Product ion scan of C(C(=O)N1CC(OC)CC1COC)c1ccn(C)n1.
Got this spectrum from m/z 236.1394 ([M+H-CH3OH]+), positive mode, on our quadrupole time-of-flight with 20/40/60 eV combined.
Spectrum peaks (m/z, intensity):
medium: 68.050 [C4H6N+], 114.092 [C6H12NO+], 120.055 [C6H6N3+], 123.056 [C6H7N2O+] | large: 82.065 [C5H8N+], 95.060 [C5H7N2+], 236.140 [C12H18N3O2+]
CCS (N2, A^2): 147.1
